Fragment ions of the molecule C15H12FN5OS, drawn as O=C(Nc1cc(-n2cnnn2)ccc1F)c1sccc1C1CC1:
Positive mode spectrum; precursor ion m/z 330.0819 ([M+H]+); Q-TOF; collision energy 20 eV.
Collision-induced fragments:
123.0270	100
151.0219	59
330.0830	36
132.0565	12
287.0658	7
